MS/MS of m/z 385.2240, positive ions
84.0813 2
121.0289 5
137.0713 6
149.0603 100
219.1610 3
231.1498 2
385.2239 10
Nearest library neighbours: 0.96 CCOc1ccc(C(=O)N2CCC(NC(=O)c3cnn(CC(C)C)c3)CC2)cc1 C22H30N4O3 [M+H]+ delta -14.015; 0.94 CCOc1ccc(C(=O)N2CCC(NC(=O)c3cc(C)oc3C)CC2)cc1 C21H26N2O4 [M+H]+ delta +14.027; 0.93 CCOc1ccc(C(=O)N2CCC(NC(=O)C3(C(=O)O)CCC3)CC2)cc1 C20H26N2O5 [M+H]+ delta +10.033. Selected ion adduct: [M+H]+. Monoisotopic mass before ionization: 384.2161. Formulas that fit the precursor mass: C14H34ClN6O2P (-0.6 ppm), C21H28N4O3 (+1.5 ppm), C18H29F5N2O (-8.5 ppm), C13H29FN6O6 (+9.0 ppm); 58 CHNOPSFCl formulas within 10 ppm. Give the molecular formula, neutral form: C21H28N4O3. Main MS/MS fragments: 149.0603 C9H9O2+; 137.0713 C7H9N2O+; 121.0289 C7H5O2+. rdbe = 10. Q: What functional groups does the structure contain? amide, benzene ring, piperidine, pyrazole. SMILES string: CCCn1cc(C(=O)NC2CCN(C(=O)c3ccc(OCC)cc3)CC2)cn1. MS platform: Bruker timsTOF Pro 2. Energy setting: 20 eV. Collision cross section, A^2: 206.5.
